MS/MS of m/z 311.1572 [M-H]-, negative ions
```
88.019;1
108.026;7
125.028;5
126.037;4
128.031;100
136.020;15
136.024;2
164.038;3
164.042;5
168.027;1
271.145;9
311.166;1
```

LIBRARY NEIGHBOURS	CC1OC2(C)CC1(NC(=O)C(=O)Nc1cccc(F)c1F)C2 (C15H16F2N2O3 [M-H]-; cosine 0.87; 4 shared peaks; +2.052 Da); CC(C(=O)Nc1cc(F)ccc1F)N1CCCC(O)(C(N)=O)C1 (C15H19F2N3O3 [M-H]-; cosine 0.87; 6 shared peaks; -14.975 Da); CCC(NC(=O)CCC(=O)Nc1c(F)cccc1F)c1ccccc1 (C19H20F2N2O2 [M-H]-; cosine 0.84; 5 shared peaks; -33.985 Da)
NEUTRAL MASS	312.1649
FORMULA	C16H22F2N2O2
GROUPS	amide; secondary amine; benzene ring; aryl fluoride
SMILES	CC1(C)CC(NCC(=O)Nc2cc(F)ccc2F)C(C)(C)O1
INSTRUMENT	Bruker timsTOF Pro 2
COLLISION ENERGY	40 eV
CCS	175.6
